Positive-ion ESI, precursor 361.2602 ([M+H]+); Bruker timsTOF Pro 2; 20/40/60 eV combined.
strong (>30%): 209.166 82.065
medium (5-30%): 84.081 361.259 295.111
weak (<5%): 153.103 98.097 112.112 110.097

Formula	C20H32N4O2
Precursor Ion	C20H33N4O2+
Fragments	209.166 C12H21N2O+; 84.081 C5H10N+; 82.065 C5H8N+
Rdbe	7
Groups	amide, tertiary amine, pyridine, piperidine, pyrrolidine
Smiles	CC1CCCN(C(=O)CN2CCC(Oc3ccnc(CN(C)C)c3)C2)C1
